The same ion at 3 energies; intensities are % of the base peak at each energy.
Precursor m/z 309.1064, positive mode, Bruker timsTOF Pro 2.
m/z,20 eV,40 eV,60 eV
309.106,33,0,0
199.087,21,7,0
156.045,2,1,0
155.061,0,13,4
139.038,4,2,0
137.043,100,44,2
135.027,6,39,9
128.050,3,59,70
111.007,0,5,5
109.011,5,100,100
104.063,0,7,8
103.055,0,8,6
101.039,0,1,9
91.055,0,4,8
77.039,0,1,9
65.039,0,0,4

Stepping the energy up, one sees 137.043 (C8H9S+) lose its lead to 109.011 (C6H5S+).
Q: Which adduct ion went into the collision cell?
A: [M+H]+
Q: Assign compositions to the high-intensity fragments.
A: 199.087 C12H11N2O+; 155.061 C10H7N2+; 137.043 C8H9S+; 135.027 C8H7S+; 128.050 C9H6N+; 109.011 C6H5S+
Q: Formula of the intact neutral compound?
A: C18H16N2OS
Q: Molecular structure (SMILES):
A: c1ccccc1SCCNC(=O)c1ccc2ccccc2n1
